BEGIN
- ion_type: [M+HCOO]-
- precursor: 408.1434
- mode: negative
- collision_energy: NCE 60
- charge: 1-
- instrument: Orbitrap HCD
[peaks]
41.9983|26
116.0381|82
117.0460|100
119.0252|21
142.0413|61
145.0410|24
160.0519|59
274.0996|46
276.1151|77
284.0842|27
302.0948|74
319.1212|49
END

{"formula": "C18H17N7O2", "precursor_ion": "C19H18N7O4-", "fragments": "145.0410 C8H5N2O-, 41.9983 CNO-", "smiles": "NC(=O)C1Cc2ccccc2CN1C(=O)c1cccc(-n2nnnc2N)c1"}
